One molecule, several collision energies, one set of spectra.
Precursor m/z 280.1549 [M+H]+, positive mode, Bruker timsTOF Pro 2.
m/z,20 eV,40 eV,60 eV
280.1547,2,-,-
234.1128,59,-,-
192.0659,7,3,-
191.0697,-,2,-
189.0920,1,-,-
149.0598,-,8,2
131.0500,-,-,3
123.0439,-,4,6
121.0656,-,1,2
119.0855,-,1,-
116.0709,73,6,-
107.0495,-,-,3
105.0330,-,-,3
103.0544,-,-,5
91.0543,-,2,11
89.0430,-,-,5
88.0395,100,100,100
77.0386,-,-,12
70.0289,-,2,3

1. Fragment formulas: 234.1128 C13H16NO3+, 116.0709 C5H10NO2+, 91.0543 C7H7+, 88.0395 C3H6NO2+, 77.0386 C6H5+
2. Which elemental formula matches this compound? C15H21NO4
3. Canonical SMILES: CCOC(=O)NCCOc1cccc2c1OC(C)(C)C2
